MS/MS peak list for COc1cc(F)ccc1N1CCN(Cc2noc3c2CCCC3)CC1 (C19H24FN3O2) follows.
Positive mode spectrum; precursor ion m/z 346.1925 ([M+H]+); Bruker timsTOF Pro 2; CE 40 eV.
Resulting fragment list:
70.0657 6 C4H8N+
139.0563 5 C8H8FO+
152.0517 13 C8H7FNO+
166.0670 3 C9H9FNO+
168.0830 14 C9H11FNO+
180.0830 36 C10H11FNO+
192.0829 3 C11H11FNO+
193.0788 4 C10H10FN2O+
195.0941 7 C10H12FN2O+
207.0932 4 C11H12FN2O+
208.1013 100 C11H13FN2O+
223.1248 74 C12H16FN2O+
346.1929 3 C19H25FN3O2+
